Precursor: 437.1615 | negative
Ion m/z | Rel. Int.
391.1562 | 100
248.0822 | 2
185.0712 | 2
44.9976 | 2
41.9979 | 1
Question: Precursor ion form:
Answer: [M+HCOO]-
Question: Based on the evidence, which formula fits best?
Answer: C25H20N4O
Question: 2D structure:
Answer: O=C(NCCc1c[nH]c2ccccc12)c1cc(-c2cccnc2)nc2ccccc12
Question: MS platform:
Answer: Orbitrap ID-X
Question: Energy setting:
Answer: NCE 20%
